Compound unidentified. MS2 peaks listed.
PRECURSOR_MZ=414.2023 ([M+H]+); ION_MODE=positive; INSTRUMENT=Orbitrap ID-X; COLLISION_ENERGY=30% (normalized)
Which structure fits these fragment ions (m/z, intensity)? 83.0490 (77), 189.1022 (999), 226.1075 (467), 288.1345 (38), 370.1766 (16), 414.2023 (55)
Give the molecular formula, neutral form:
C22H27N3O5
Name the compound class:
Organoheterocyclic compounds > Azaspirodecane derivatives
Compound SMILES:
CC(=O)N1CCc2cc(N3CC(C(=O)N4CCC5(CC4)OCCO5)CC3=O)ccc21
Best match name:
1-(1-ACETYL-2,3-DIHYDRO-1H-INDOL-5-YL)-4-{1,4-DIOXA-8-AZASPIRO[4.5]DECANE-8-CARBONYL}PYRROLIDIN-2-ONE
